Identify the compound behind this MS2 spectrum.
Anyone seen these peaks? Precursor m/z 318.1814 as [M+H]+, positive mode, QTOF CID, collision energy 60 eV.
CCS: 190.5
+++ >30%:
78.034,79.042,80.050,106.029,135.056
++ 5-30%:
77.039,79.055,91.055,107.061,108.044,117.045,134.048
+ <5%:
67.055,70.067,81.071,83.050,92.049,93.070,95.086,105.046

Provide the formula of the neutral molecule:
C17H23N3O3
Compound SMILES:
O=C(NCC(=O)N1CCCC1C1CCOCC1)c1cccnc1
